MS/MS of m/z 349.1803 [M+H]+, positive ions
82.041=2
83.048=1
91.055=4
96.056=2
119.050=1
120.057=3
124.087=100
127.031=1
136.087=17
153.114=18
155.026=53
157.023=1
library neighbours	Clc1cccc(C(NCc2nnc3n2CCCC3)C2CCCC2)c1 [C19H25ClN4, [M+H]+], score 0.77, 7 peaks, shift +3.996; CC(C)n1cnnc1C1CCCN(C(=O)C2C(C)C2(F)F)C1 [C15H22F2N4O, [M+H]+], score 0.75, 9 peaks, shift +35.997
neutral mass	348.1717
formula	C18H25ClN4O
diagnostic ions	91.055 = benzyl/tropylium
smiles	CC(C)Oc1ccc(C(C)NCc2nnc3n2CCCC3)cc1Cl
name	{1-[3-chloro-4-(propan-2-yloxy)phenyl]ethyl}({5H,6H,7H,8H-[1,2,4]triazolo[4,3-a]pyridin-3-yl}methyl)amine
instrument	Bruker timsTOF Pro 2
collision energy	40 eV
ccs	177.8
